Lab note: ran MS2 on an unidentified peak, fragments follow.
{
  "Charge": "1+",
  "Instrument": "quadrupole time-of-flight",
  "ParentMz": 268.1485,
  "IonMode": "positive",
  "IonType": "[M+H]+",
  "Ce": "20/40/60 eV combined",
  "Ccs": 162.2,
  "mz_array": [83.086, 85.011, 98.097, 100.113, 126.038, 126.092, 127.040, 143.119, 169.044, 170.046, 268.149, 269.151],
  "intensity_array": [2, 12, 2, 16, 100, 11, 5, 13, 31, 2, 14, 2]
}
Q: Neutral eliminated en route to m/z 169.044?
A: C6H13N
Q: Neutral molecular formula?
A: C13H21N3OS
Q: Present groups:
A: urea; thiazole
Q: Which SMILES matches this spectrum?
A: Cc1nc(C(C)NC(=O)N2CCCCCC2)cs1
Q: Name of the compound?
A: N-[1-(2-methyl-1,3-thiazol-4-yl)ethyl]azepane-1-carboxamide
